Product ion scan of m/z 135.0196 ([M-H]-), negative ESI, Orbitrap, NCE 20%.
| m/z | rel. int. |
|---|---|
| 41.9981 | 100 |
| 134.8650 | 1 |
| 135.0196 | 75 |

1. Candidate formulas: C6H4N2O2 (-2.9 ppm)
2. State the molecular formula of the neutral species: C6H4N2O2
3. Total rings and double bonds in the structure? 6
4. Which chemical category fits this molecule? Organoheterocyclic compounds > Diazines > Pyrimidines and pyrimidine derivatives
5. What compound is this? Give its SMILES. C#Cc1c[nH]c(=O)[nH]c1=O
6. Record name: Eniluracil
